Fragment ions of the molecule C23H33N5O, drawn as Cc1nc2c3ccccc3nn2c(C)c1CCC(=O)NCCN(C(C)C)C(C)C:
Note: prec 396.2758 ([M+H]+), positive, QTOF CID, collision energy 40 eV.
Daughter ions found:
High (over 30%): 210.103 252.114 295.156
Mid (5 to 30%): 312.182 354.229
Low (up to 5%): 86.097 102.128 162.091 294.168 336.217 337.202 396.276
CCS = 190.7
